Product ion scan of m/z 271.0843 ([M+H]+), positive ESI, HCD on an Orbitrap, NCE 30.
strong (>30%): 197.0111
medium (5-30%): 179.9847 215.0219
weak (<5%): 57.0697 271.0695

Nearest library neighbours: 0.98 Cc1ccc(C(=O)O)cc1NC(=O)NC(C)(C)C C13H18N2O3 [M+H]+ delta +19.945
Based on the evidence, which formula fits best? C12H15ClN2O3
Which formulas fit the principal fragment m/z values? 215.0219 C8H8ClN2O3+, 197.0111 C8H6ClN2O2+, 179.9847 C8H3ClNO2+
Structure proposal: CC(C)(C)NC(=O)Nc1ccc(Cl)c(C(=O)O)c1
Identity: 5-[(tert-butylcarbamoyl)amino]-2-chlorobenzoic acid
